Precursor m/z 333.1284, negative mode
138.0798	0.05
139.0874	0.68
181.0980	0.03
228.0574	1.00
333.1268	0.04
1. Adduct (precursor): [M-H]-
2. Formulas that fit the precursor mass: C13H25ClF2O5 (-0.5 ppm), C17H22N2O3S (+1.7 ppm), C12H23ClN6OS (+4.2 ppm); 62 CHNOPSFCl formulas within 10 ppm
3. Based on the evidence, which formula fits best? C17H22N2O3S
4. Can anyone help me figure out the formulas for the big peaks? 228.0574 C9H12N2O3S-; 139.0874 C7H11N2O-; 138.0798 C7H10N2O-
5. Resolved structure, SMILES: Cc1ccc(CS(=O)CC(=O)Nc2cc(C(C)(C)C)no2)cc1
6. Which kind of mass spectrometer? Bruker timsTOF Pro 2
7. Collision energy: 20 eV
8. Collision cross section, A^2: 189.4
